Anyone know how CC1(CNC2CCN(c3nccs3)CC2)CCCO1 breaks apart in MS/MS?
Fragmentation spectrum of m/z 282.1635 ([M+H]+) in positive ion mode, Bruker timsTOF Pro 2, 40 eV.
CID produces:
strong (>30%): 113.017 [C4H5N2S+]
medium (5-30%): 139.033 [C6H7N2S+] 156.139 [C9H18NO+] 167.064 [C8H11N2S+]
weak (<5%): 86.006 [C3H4NS+] 99.080 [C6H11O+] 155.065 [C7H11N2S+]
CCS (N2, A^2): 159.6
